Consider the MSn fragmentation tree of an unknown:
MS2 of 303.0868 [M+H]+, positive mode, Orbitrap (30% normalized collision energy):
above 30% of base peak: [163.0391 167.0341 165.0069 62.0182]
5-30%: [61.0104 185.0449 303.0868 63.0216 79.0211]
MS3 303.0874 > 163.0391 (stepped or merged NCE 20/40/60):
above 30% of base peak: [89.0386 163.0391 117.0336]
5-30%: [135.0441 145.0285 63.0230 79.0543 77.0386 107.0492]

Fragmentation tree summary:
C16H15O6+ -(C7H8O3)-> C9H7O3+
FORMULA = C16H14O6
NP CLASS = Shikimates and Phenylpropanoids / Flavonoids
SMILES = COc1cc(O)c2c(c1)OC(c1cc(O)cc(O)c1)CC2=O
NAME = Blumeatin
REPORTED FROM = Vitex agnus-castus, Dodonaea viscosa
